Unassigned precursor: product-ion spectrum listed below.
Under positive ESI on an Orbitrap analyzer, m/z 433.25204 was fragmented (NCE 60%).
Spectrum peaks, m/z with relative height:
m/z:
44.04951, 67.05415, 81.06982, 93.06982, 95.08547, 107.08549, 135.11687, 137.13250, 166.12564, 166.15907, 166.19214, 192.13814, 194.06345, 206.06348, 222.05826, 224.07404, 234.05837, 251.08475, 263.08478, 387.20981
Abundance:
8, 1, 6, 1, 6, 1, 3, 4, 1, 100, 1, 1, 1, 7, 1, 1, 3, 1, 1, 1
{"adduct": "[M+H]+", "formula": "C24H36N2O3S", "smiles": "CCOC(=O)c1c(NC(=O)CN2CC3(C)CC2CC(C)(C)C3)sc2c1CCC(C)C2"}
